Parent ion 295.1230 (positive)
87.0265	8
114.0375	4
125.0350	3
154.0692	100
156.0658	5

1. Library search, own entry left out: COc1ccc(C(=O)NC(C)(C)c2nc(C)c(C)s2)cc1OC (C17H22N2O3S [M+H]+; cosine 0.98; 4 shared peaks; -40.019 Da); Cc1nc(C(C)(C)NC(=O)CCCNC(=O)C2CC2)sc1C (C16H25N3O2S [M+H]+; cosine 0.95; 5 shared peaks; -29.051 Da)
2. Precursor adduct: [M+H]+
3. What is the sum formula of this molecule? C13H18N4O2S
4. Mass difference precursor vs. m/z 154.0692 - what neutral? C5H7N3O2
5. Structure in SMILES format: CC(C)(NC(=O)Nc1cc(C)on1)c1nc(C)c(C)s1
6. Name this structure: 1-[2-(4,5-dimethyl-1,3-thiazol-2-yl)propan-2-yl]-3-(5-methyl-1,2-oxazol-3-yl)urea
7. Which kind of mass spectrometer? Bruker timsTOF Pro 2
8. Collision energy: 20/40/60 eV combined
9. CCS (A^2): 167.7
